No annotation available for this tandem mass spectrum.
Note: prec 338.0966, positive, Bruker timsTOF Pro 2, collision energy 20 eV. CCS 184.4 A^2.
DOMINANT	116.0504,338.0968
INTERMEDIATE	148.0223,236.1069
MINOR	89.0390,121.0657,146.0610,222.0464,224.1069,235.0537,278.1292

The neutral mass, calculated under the [M+H]+ assumption, is 338.0966 - 1.0073 = 337.0893 Da.
Q: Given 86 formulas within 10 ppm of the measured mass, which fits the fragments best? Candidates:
C15H16FN3O3S -0.9 ppm, 99%
C10H17ClFN7OS +1.6 ppm, 100%
C9H17FN7O2PS +2.1 ppm, 100%
C18H15N3O2S +2.4 ppm, 100%
Tied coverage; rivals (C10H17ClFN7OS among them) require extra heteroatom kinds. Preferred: C18H15N3O2S, +2.4 ppm, RDBE 13.
Assigned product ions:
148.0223 C8H6NS+, loss of C10H10N2O2
121.0657 C8H9O+, loss of C10H7N3OS
116.0504 C8H6N+, loss of C10H10N2O2S
Likely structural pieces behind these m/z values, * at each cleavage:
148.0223 *SCc1ccc(C#N)cc1
121.0657 *Cc1cccc(OC)c1
116.0504 *Cc1ccc(C#N)cc1
Structure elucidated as COc1cccc(Cc2nnc(SCc3ccc(C#N)cc3)o2)c1; its formula is C18H15N3O2S.
